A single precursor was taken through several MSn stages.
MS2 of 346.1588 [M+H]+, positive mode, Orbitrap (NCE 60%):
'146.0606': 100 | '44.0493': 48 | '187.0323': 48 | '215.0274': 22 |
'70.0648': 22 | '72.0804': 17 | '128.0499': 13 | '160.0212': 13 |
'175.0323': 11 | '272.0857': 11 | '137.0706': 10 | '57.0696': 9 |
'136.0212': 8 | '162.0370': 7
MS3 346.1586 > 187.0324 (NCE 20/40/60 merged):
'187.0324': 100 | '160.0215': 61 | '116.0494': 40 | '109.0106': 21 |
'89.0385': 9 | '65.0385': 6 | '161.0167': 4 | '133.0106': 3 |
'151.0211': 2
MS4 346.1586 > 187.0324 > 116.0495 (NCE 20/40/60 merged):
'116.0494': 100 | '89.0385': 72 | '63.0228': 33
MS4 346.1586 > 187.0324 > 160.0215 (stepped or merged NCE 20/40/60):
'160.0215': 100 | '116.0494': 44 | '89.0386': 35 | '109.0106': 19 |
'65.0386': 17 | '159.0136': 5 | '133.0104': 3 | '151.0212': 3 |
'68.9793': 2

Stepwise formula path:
C18H24N3O2S+ -(C8H17NO2)-> C10H7N2S+ -(CHN)-> C9H6NS+
FORMULA	C18H23N3O2S
SMILES	CCCCOCCCN1CC(=O)C(c2nc3ccccc3s2)=C1N
NAME	(Chimeric precursor selection)
